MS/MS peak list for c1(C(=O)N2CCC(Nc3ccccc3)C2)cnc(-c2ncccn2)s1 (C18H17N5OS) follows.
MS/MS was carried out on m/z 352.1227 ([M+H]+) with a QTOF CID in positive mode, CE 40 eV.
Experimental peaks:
HIGH (> 30 %):
190.008 [C8H4N3OS+] 162.013 [C7H4N3S+]
MID (5–30 %):
219.034 [C9H7N4OS+] 164.029 [C7H6N3S+] 118.066 [C8H8N+] 259.066 [C12H11N4OS+]
LOW (≤ 5 %):
161.072 [C9H9N2O+] 352.124 [C18H18N5OS+] 146.097 [C10H12N+] 207.035 [C8H7N4OS+] 231.034 [C10H7N4OS+]
